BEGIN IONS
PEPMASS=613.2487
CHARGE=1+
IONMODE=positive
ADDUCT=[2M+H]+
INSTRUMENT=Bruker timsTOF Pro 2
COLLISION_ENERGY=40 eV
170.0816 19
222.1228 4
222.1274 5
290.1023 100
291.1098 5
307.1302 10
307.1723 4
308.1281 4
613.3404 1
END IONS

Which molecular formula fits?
C15H18N2O5
Rings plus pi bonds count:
8
So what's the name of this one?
(2R)-1-[3-(4-carbamoylphenoxy)propanoyl]pyrrolidine-2-carboxylic acid
Report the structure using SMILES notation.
c1(C(N)=O)ccc(OCCC(=O)N2CCCC2C(=O)O)cc1
